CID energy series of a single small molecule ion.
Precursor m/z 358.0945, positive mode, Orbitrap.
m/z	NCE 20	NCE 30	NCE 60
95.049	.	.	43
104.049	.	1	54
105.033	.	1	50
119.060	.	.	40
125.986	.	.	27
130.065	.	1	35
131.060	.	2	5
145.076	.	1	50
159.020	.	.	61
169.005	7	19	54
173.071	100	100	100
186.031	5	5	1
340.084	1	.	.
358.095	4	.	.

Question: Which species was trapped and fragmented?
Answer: [M+H]+
Question: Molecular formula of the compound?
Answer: C18H16ClN3O3
Question: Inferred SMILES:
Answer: O(C)c1cc(Cl)cc(C(=O)NCCc2nnc(-c3ccccc3)o2)c1
